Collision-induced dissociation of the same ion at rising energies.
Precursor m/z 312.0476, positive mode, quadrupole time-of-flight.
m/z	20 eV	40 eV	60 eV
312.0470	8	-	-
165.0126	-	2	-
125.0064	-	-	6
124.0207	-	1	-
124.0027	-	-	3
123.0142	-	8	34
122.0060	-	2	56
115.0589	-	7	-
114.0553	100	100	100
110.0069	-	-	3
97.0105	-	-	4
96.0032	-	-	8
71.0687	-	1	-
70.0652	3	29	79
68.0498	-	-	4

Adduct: [M+H]+
Formula: C12H13N3O3S2
Smiles: Cc1ccsc1-c1nnc(SCCN2CCOC2=O)o1
